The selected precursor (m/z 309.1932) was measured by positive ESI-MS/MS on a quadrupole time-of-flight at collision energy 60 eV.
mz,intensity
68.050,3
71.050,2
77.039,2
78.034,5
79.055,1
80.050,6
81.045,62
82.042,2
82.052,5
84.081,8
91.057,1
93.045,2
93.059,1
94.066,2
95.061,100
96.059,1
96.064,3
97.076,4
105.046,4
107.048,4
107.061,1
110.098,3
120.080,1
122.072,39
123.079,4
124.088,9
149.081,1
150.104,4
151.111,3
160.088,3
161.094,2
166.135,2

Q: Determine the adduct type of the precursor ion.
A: [M+H]+
Q: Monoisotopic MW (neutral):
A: 308.1848
Q: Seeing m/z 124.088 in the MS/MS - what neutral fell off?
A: C9H15NO3
Q: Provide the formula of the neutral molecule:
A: C15H24N4O3
Q: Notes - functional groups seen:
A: amide; methoxy; aniline nitrogen; morpholine; pyrimidine
Q: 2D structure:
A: CNc1nc(C)cc(C(=O)N2CC(COC)OC(C)(C)C2)n1
